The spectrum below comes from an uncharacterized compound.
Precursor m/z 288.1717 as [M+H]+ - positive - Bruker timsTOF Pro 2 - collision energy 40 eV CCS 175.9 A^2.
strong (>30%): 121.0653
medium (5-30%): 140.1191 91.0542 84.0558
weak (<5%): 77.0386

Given [M+H]+, one obtains M = 288.1717 - 1.0073 = 287.1644 Da.
The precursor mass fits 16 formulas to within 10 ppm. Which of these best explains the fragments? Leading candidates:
C9H21N9S +1.3 ppm, 100%
C16H21N3O2 +3.6 ppm, 100%
C11H22ClN7 +6.6 ppm, 100%
The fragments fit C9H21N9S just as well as C16H21N3O2, but the true formula is C16H21N3O2 (+3.6 ppm, RDBE 8).
Explained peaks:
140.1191 C7H14N3+, loss of C9H8O2
121.0653 C8H9O+, loss of C8H13N3O
91.0542 C7H7+, loss of C9H15N3O2; benzyl/tropylium
84.0558 C3H6N3+, loss of C13H16O2
77.0386 C6H5+, loss of C10H17N3O2; phenyl
Annotated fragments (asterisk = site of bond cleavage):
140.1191 *Nc1cc(C(C)(C)C)n[nH]1
121.0653 *Cc1cccc(OC)c1
91.0542 *Cc1cccc(*)c1
84.0558 *Nc1cc(*)n[nH]1
The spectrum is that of N-(3-tert-butyl-1H-pyrazol-5-yl)-2-(3-methoxyphenyl)acetamide, C16H21N3O2, SMILES COc1cccc(CC(=O)Nc2cc(C(C)(C)C)n[nH]2)c1.
